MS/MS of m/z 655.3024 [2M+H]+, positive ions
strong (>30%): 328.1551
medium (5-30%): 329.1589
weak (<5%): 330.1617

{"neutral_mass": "327.1471", "formula": "C19H21NO4", "instrument": "Bruker timsTOF Pro 2", "collision_energy": "20 eV", "ccs": "243.7"}
